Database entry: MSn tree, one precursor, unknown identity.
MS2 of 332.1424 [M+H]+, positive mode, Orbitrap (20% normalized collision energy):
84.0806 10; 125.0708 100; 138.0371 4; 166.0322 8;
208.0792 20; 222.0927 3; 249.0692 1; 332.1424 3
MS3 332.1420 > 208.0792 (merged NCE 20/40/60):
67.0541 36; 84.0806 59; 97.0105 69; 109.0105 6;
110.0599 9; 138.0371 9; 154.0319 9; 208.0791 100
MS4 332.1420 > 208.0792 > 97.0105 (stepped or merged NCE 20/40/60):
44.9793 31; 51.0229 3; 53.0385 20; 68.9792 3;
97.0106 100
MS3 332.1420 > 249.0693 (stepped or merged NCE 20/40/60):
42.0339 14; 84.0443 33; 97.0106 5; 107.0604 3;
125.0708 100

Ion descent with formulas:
C17H22N3O2S+ -(C6H8N2O)-> C11H14NOS+ -(C6H9NO)-> C5H5S+
Formula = C17H21N3O2S
Smiles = Cc1nc(C)cc(OC2CCN(C(=O)Cc3ccsc3)CC2)n1
